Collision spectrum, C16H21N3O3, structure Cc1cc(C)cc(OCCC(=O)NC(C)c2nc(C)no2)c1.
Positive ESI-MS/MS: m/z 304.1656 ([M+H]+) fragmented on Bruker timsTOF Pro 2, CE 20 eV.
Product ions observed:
**Weak (below 5%)** 182.0926 [C8H12N3O2+]; 304.1664 [C16H22N3O3+]
**Medium (5-30%)** 111.0564 [C5H7N2O+]; 123.0805 [C8H11O+]; 128.0826 [C5H10N3O+]; 228.1153 [C13H14N3O+]
**Strong (above 30% of base peak)** 135.0815 [C9H11O+]; 177.0920 [C11H13O2+]; 185.1082
CCS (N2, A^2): 171.1
